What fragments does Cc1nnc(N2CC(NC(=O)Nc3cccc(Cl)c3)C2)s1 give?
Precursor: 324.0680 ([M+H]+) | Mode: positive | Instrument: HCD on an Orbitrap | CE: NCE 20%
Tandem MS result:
tall [>30%] at m/z 171.0695, 197.0487, 324.0678.
medium [5-30%] at m/z 154.0428.
